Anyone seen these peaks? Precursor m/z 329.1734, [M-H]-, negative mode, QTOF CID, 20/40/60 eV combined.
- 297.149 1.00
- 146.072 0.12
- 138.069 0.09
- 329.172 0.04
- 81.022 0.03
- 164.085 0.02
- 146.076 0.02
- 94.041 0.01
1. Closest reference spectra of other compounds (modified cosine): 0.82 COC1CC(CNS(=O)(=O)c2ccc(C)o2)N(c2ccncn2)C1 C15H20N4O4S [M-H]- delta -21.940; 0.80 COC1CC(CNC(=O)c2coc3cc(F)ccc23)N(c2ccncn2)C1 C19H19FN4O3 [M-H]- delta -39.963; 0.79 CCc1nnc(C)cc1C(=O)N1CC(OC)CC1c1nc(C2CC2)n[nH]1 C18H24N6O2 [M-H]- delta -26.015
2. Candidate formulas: C16H22N6O2 (+0.8 ppm), C13H26ClF3N4 (+2.6 ppm), C14H27N4O3P (-4.2 ppm), C20H26O4 (-7.4 ppm); 34 CHNOPSFCl formulas within 10 ppm
3. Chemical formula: C16H22N6O2
4. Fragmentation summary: 297.149 C15H17N6O-, 146.072 C8H8N3-, 138.069 C6H8N3O-
5. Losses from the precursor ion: CH4O (methanol) to 297.149
6. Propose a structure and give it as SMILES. COC1CC(CNC(=O)Cn2cncc2C)N(c2ccncn2)C1
7. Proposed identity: N-{[(2R,4R)-4-methoxy-1-(pyrimidin-4-yl)pyrrolidin-2-yl]methyl}-2-(5-methyl-1H-imidazol-1-yl)acetamide
